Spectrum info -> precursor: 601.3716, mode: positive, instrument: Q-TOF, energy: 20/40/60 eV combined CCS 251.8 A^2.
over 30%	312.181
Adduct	[2M+Na]+
Neutral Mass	289.1903
Formula	C15H23N5O
Fragments	312.181 C15H23N5NaO+
